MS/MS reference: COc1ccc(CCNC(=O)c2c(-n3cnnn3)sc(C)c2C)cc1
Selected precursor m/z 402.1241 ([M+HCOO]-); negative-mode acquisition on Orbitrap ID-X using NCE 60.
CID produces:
[41.0140,8]
[42.0092,5]
[44.9977,22]
[118.0292,3]
[124.0219,3] = C6H6NS-
[126.0375,2] = C6H8NS-
[151.0327,4]
[152.0167,58] = C7H6NOS-
[194.0384,100]
